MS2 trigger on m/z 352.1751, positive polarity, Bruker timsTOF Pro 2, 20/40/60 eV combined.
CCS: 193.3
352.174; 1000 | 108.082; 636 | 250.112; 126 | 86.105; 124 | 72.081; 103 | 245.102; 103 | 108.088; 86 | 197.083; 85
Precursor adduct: [M+Na]+
From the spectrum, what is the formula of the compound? C17H23N5O2
What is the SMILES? Cc1ccc(CNC(=O)Nc2ccc(N3CCOCC3)nc2)n1C
